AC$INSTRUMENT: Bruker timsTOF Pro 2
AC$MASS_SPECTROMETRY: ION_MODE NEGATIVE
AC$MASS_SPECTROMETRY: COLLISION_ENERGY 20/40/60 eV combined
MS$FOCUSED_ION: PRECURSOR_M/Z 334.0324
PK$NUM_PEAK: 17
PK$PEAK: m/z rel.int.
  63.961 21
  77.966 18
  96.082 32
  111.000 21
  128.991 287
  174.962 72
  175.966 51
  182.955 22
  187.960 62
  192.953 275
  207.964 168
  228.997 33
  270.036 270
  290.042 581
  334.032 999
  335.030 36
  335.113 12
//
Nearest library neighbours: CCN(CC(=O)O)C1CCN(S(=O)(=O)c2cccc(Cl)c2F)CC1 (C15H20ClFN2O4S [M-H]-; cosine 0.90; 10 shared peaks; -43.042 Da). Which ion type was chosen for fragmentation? [M-H]-. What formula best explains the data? C13H15ClFNO4S. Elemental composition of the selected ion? C13H14ClFNO4S-. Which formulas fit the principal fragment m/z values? 290.042 C12H14ClFNO2S-, 270.036 C12H13ClNO2S-, 207.964 C6H4ClFNO2S-, 192.953 C6H3ClFO2S-, 128.991 C6H3ClF-. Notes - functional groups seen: carboxylic acid, sulfonamide, benzene ring, piperidine, aryl fluoride, aryl chloride. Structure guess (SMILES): CC1CC(C(=O)O)CCN1S(=O)(=O)c1cccc(Cl)c1F. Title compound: rac-(2R,4R)-1-(3-chloro-2-fluorobenzenesulfonyl)-2-methylpiperidine-4-carboxylic acid.
